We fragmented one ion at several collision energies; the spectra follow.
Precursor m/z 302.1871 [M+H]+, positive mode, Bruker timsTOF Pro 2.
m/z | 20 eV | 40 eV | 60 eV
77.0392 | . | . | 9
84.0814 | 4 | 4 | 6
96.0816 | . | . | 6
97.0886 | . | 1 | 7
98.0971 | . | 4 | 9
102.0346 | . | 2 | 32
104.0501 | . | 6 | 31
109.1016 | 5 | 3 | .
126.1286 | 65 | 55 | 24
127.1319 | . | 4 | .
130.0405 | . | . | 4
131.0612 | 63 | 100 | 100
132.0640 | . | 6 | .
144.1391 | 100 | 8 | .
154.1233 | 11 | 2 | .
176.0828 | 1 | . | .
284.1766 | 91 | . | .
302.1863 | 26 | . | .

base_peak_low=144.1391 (C8H18NO+); base_peak_high=131.0612 (C8H7N2+)
fragments	284.1766 C17H22N3O+, 154.1233 C9H16NO+, 144.1391 C8H18NO+, 131.0612 C8H7N2+, 126.1286 C8H16N+, 104.0501 C7H6N+, 102.0346 C7H4N+
formula	C17H23N3O2
smiles	CCC(O)C1CCCCN1C(=O)CNc1ccc(C#N)cc1
name	4-({2-[2-(1-hydroxypropyl)piperidin-1-yl]-2-oxoethyl}amino)benzonitrile
